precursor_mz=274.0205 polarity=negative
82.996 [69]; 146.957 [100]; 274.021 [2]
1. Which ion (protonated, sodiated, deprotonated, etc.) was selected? [M-H]-
2. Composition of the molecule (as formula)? C10H13NO4S2
3. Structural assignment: O=C(O)C1CCCCN1S(=O)(=O)c1cccs1
4. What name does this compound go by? 1-(thiophene-2-sulfonyl)piperidine-2-carboxylic acid
5. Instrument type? Orbitrap ID-X
6. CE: NCE 30
